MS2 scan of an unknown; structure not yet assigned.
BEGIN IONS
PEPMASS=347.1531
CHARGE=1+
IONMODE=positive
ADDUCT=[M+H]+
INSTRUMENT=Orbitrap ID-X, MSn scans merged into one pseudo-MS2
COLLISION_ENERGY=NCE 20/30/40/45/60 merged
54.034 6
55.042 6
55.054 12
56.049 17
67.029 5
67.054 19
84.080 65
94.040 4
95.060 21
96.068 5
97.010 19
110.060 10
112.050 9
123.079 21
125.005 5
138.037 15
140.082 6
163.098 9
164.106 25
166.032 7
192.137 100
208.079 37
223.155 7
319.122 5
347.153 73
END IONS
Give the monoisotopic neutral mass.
346.1463
Annotated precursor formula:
C17H23N4O2S+
Determine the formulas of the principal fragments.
208.079 C11H14NOS+; 192.137 C10H16N4+; 164.106 C8H12N4+; 123.079 C6H9N3+; 84.080 C5H10N+
Assign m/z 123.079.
C6H9N3+
What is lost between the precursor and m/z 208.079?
C6H9N3O
Which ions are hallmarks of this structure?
84.080 = tetrahydropyridinium (piperidine type)
Give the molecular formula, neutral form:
C17H22N4O2S
RDBE:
9
What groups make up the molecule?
amide; piperidine; thiophene
Candidate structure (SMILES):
CCOc1nccnc1NC1CCN(C(=O)Cc2cccs2)CC1
Best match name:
1-{4-[(3-ETHOXYPYRAZIN-2-YL)AMINO]PIPERIDIN-1-YL}-2-(THIOPHEN-2-YL)ETHAN-1-ONE
